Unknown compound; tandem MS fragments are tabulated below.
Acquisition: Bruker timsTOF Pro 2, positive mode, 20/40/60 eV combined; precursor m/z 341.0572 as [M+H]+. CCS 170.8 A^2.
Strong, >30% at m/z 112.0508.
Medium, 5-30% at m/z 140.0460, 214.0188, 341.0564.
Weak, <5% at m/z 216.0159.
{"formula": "C14H14Cl2N4O2", "smiles": "Cn1cnn(CC(=O)N2CCCc3ccc(Cl)c(Cl)c32)c1=O"}
